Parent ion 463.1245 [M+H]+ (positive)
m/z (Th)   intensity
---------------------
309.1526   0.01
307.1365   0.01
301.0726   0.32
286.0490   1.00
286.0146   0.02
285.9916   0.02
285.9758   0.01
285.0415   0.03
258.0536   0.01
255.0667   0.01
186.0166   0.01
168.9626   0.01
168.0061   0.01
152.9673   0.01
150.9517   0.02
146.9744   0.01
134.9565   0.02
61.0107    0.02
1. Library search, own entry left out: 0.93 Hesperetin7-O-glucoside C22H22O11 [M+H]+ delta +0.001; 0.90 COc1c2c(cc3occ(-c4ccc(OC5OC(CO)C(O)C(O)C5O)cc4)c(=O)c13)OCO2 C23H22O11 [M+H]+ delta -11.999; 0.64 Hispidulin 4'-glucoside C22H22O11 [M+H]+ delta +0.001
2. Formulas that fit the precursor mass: C26H20ClF5 (-0.3 ppm), C22H22O11 (+2.2 ppm), C15H24FN8O2PS2 (-2.8 ppm), C12H19F4N8O5P (+4.3 ppm); 182 CHNOPSFCl formulas within 5 ppm
3. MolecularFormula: C22H22O11
4. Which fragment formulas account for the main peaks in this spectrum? 301.0726 C16H13O6+, 286.0490 C15H10O6+, 285.0415 C15H9O6+
5. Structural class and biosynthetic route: Shikimates and Phenylpropanoids > Isoflavonoids
6. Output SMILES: COc1c(OC2OC(CO)C(O)C(O)C2O)cc2occ(-c3ccc(O)cc3)c(=O)c2c1O
7. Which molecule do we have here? Tectoridin
8. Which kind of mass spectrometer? Orbitrap ID-X
9. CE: NCE 60
